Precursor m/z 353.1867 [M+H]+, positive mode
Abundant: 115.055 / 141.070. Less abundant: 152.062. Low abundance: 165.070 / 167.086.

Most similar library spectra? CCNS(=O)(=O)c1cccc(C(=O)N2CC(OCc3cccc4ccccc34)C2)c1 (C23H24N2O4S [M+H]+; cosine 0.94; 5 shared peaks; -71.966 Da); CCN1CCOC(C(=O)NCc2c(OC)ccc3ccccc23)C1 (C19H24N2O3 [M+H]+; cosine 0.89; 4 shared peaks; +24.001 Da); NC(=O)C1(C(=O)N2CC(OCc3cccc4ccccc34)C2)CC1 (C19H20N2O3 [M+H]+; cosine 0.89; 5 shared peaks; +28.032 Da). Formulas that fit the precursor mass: C15H30Cl2N4O (-0.7 ppm), C21H24N2O3 (+2.1 ppm), C18H31ClF2S (-2.5 ppm), C11H25FN8O2S (-3.1 ppm), C9H24F4N8S (+3.8 ppm); 47 CHNOPSFCl formulas within 10 ppm. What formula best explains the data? C21H24N2O3. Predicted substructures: alcohol, methoxy, tertiary amine, benzene ring. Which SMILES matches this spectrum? COCc1cc(C2CN(CC(O)Cc3ccc4ccccc4c3)C2)no1. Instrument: Bruker timsTOF Pro 2. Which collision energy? 60 eV. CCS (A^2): 190.5.
